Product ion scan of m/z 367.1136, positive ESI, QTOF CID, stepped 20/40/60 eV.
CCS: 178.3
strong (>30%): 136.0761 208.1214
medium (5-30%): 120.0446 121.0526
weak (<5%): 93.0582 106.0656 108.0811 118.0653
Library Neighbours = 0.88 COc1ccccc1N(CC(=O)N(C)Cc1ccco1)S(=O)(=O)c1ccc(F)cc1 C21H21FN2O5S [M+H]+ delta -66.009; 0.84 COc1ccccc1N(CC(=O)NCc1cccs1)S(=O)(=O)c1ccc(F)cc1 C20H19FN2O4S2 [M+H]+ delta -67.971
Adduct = [M+H]+
Formula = C17H19FN2O4S
Smiles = CCNC(=O)CN(c1ccccc1OC)S(=O)(=O)c1ccc(F)cc1
